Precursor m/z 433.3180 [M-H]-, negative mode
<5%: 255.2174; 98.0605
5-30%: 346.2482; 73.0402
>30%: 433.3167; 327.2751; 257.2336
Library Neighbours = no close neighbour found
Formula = C24H42N4O3
Fragments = 327.2751 C17H35N4O2-, 257.2336 C13H29N4O-, 98.0605 C5H8NO-
Class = Organic acids and derivatives > Carboxylic acids and derivatives > Amino acids, peptides, and analogues
Groups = amide; phenol; primary amine; secondary amine; benzene ring; long alkyl chain
Smiles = CCCC(=O)NC(Cc1ccc(O)cc1)C(=O)NCCCCCCCNCCCCN
Name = Philanthotoxin-74
Instrument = Orbitrap ID-X
Collision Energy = merged NCE 20/30/60
